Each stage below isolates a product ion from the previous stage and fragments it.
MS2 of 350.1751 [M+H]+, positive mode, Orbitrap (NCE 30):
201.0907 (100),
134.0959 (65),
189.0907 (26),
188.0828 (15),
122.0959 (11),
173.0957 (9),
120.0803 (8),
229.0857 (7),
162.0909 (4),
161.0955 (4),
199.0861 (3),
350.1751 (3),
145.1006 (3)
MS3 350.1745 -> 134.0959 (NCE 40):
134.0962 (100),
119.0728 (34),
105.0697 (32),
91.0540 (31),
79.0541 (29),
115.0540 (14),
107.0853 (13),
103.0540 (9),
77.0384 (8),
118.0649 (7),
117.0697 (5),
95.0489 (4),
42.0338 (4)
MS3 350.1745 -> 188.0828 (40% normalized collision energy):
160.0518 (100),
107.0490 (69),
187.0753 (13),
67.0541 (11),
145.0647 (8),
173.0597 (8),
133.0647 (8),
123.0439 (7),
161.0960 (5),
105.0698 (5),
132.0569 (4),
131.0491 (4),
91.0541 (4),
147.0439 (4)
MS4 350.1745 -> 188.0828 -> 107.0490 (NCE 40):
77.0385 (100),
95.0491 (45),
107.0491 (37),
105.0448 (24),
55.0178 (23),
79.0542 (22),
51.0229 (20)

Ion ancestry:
C22H24NO3+ -(C13H12O3)-> C9H12N+
C22H24NO3+ -(C10H12NO)-> C12H12O2+
- Predicted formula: C22H23NO3
- Deduced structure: Cc1ccc(C)c(NC(=O)COc2ccc3oc4c(c3c2)CCCC4)c1
